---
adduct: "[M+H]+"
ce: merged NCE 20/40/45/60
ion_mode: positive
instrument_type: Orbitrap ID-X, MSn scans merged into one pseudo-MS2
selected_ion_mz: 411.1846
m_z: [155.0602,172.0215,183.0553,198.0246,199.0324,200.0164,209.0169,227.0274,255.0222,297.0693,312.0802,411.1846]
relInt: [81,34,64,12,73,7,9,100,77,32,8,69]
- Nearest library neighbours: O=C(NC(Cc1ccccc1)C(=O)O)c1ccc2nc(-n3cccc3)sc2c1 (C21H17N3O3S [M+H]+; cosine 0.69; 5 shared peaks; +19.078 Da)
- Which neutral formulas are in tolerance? C22H26N4O2S (-0.8 ppm), C20H20F2N8 (-1.4 ppm), C16H29Cl2FN6O (+2.3 ppm), C17H21F3N8O (-4.2 ppm), C20H33Cl2FO3 (-4.3 ppm); 64 CHNOPSFCl formulas within 5 ppm
- Neutral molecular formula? C22H26N4O2S
- Annotate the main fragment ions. 297.0693 C16H13N2O2S+; 255.0222 C13H7N2O2S+; 227.0274 C12H7N2OS+; 199.0324 C11H7N2S+; 198.0246 C11H6N2S+; 183.0553 C11H7N2O+; 172.0215 C10H6NS+; 155.0602 C10H7N2+
- Structural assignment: CC(C)N1C(=O)c2cccnc2Sc2cc(C(=O)N3CCCN(C)CC3)ccc21
